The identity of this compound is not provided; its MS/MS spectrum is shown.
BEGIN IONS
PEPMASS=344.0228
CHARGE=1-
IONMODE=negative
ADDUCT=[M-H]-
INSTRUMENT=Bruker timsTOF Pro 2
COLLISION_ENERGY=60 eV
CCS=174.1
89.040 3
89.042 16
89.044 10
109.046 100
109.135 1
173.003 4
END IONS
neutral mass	345.0305
precursor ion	C14H12F2NO3S2-
fragments	109.046 C7H6F-, 89.040 C7H5-
formula	C14H13F2NO3S2
rdbe	8
groups	aniline nitrogen; sulfonamide; benzene ring; aryl fluoride
smiles	Cc1ccc(F)c(S(=O)(=O)Nc2ccc(S(C)=O)c(F)c2)c1
name	2-fluoro-N-(3-fluoro-4-methanesulfinylphenyl)-5-methylbenzene-1-sulfonamide
